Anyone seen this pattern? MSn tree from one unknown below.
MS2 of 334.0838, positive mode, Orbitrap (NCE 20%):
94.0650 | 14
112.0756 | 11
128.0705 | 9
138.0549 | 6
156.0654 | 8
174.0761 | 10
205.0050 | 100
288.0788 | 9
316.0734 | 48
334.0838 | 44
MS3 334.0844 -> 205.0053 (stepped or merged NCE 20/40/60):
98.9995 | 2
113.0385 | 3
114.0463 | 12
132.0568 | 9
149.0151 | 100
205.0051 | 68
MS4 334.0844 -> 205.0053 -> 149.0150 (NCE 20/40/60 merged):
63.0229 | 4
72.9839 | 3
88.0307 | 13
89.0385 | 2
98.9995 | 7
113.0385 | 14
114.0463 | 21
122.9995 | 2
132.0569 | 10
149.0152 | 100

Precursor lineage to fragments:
C17H17ClNO4+ -(C6H11NO2)-> C11H6ClO2+ -(C2O2)-> C9H6Cl+
Ion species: [M+H]+. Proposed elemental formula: C17H16ClNO4. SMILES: O=C(O)C1CCCN(C(=O)c2ccc(-c3ccccc3Cl)o2)C1.
